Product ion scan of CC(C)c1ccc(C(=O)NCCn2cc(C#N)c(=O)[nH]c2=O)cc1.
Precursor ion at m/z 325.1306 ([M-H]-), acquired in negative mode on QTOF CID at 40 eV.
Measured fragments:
- 136.015|1.00 = C5H2N3O2-
- 163.077|0.18
- 190.086|0.12
- 65.016|0.04 = C3HN2-
- 92.025|0.03 = C4H2N3-
- 65.999|0.03
- 163.073|0.03
- 282.120|0.02
